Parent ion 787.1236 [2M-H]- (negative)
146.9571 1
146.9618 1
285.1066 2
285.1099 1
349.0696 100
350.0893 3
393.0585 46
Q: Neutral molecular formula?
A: C17H18N2O5S2
Q: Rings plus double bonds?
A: 10
Q: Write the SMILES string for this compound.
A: Cc1cccc(C(=O)N2CCCC2)c1NS(=O)(=O)c1csc(C(=O)O)c1
Q: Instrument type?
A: Bruker timsTOF Pro 2
Q: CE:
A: stepped 20/40/60 eV
Q: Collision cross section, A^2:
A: 259.4
